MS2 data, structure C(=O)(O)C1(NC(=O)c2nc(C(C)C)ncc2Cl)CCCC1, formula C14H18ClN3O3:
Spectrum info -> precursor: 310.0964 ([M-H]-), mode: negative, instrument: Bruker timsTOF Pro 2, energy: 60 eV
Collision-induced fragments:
105.044|9% C6H5N2-
121.077|11% C7H9N2-
149.108|5%
160.052|4% C8H6N3O-
186.067|100% C10H8N3O-
187.076|6%
201.089|4%
202.097|4% C11H12N3O-
214.098|29% C12H12N3O-
215.108|3%
Collision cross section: 177.4
